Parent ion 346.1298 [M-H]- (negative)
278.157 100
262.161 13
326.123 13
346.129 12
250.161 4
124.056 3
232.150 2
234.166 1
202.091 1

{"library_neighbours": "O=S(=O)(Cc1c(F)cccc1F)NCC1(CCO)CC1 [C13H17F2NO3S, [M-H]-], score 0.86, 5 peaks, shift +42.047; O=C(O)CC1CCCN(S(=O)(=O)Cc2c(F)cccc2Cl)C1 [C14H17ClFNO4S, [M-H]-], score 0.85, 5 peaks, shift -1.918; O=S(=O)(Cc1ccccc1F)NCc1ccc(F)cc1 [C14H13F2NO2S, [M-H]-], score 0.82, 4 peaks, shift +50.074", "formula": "C16H23F2NO3S", "precursor_ion": "C16H22F2NO3S-", "fragments": "326.123 C16H21FNO3S-", "groups": "alcohol; sulfonamide; benzene ring; aryl fluoride", "smiles": "O=S(=O)(Cc1c(F)cccc1F)NCC1(CCO)CCCCC1", "name": "1-(2,6-difluorophenyl)-N-{[1-(2-hydroxyethyl)cyclohexyl]methyl}methanesulfonamide", "instrument": "Bruker timsTOF Pro 2", "collision_energy": "20 eV", "ccs": "177.3"}
